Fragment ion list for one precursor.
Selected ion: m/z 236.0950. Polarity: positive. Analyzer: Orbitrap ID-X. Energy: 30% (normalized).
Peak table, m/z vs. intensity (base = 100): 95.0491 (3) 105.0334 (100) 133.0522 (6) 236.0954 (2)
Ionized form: [M]+. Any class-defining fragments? 105.0334 = benzoyl. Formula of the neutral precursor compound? C15H12N2O. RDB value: 11. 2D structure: c12ccc(NC(=O)c3ccccc3)cc1cc[nH]2. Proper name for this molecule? N-(1H-indol-5-yl)benzamide.
